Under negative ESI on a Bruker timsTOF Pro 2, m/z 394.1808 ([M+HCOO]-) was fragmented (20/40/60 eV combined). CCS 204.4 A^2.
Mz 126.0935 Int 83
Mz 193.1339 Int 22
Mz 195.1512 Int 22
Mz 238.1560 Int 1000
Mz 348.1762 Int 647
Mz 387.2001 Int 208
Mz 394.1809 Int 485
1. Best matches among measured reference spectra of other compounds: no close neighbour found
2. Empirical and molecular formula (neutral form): C18H27N3O2S
3. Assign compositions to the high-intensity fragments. 348.1762 C18H26N3O2S-; 238.1560 C12H20N3O2-; 126.0935 C7H12NO-
4. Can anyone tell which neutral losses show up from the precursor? CH2O2 (formic acid from the adduct) to 348.1762
5. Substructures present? amide, urea, pyrrolidine, thiophene
6. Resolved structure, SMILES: O=C(NCCc1cccs1)NC1CCN(C(=O)C2CCCCC2)C1
